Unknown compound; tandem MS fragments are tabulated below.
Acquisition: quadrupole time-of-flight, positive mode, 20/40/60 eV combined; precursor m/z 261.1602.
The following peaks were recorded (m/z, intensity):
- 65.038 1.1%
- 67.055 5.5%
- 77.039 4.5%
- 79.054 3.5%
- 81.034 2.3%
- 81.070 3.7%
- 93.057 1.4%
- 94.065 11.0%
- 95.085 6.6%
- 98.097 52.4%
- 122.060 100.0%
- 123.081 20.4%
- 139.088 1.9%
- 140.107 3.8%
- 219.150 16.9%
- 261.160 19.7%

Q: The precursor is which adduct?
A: [M+H-NH3]+
Q: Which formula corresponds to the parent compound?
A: C15H23N3O2
Q: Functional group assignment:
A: amide
Q: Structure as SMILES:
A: Cc1cc(C)c(C(=O)NC2(CC(N)=O)CCCCC2)[nH]1
Q: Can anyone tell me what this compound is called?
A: N-[1-(carbamoylmethyl)cyclohexyl]-3,5-dimethyl-1H-pyrrole-2-carboxamide
